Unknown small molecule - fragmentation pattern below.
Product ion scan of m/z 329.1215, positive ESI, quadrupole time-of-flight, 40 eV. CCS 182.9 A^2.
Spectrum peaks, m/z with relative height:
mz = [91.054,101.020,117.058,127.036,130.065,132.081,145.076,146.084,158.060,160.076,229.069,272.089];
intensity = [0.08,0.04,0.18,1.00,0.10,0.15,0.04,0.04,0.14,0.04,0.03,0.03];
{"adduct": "[M+H]+", "formula": "C17H14F2N4O", "name": "N-[(2,5-difluorophenyl)methyl]-1-(3-methylphenyl)-1H-1,2,3-triazole-4-carboxamide", "smiles": "Cc1cccc(-n2cc(C(=O)NCc3cc(F)ccc3F)nn2)c1"}
